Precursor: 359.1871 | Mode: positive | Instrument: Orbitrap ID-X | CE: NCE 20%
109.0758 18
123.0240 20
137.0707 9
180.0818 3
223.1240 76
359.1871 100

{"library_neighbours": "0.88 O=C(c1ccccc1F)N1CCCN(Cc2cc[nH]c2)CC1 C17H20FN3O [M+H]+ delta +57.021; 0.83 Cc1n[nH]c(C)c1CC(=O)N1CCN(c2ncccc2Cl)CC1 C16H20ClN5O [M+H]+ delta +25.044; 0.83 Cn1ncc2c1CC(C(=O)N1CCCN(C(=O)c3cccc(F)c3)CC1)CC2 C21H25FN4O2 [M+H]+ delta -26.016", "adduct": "[M+H]+", "formula": "C19H23FN4O2", "fragments": "223.1240 C12H16FN2O+; 180.0818 C10H11FNO+; 137.0707 C7H9N2O+; 123.0240 C7H4FO+; 109.0758 C6H9N2+", "smiles": "Cc1n[nH]c(C)c1CC(=O)N1CCCN(C(=O)c2ccc(F)cc2)CC1"}
